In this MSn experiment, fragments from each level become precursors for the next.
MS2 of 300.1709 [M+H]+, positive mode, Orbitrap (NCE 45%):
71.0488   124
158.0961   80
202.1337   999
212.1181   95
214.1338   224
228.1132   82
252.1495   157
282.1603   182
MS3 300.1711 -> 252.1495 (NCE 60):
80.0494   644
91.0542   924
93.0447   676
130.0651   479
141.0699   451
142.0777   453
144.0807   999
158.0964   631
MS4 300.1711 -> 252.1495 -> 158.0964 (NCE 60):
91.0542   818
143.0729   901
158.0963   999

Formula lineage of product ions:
C17H22N3O2+ -(CH4O2)-> C16H18N3+
Formula	C17H21N3O2
Smiles	Cc1cc(C)c(-c2cc(NC(=O)C3CCOC3)n[nH]2)cc1C
